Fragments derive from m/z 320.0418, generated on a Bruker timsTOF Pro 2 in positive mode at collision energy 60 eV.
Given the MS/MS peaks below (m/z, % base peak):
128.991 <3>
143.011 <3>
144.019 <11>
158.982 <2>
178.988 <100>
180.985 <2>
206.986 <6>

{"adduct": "[M+H]+", "formula": "C12H9ClF3N3O2", "smiles": "Cc1nc(CNC(=O)c2cc(Cl)cc(C(F)(F)F)c2)no1"}
